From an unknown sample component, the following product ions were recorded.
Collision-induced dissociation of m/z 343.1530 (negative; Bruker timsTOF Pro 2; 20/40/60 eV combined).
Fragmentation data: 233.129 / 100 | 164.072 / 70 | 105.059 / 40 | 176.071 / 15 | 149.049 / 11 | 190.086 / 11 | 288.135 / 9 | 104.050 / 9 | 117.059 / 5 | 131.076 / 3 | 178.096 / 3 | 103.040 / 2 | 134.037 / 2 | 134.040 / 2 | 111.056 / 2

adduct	[M-H]-
neutral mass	344.1597
formula	C16H20N6O3
groups	ester; amide; methoxy; aniline nitrogen; benzene ring; piperazine
smiles	N1(C(=O)Cn2cnnn2)CCN(c2ccc(C(=O)OC)cc2)CC1C
